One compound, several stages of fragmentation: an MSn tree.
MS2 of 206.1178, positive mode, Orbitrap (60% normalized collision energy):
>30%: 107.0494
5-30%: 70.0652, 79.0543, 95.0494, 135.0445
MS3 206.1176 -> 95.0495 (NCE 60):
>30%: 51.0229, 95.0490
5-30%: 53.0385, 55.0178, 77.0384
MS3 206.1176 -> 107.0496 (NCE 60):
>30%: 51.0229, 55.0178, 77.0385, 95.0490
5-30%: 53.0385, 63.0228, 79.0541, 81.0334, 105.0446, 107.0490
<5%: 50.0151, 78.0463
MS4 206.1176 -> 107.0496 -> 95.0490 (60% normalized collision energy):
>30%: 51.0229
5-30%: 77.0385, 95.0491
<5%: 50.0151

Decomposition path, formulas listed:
C12H16NO2+ -(C6H9NO)-> C6H7O+
C12H16NO2+ -(C5H9NO)-> C7H7O+ -(C)-> C6H7O+
ADDUCT	[M+H]+
FORMULA	C12H15NO2
SMILES	O=C(O)c1ccc(CN2CCCC2)cc1
